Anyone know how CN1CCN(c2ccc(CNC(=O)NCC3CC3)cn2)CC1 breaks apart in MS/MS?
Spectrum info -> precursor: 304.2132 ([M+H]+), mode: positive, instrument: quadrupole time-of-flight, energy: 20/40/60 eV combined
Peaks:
107.0610: 13 [C6H7N2+];
134.0840: 21 [C8H10N2+];
135.0917: 29 [C8H11N2+];
176.0821: 100 [C9H10N3O+];
178.1343: 40 [C10H16N3+];
190.1344: 45 [C11H16N3+];
247.1553: 22 [C13H19N4O+];
304.2133: 32 [C16H26N5O+]
CCS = 184.3
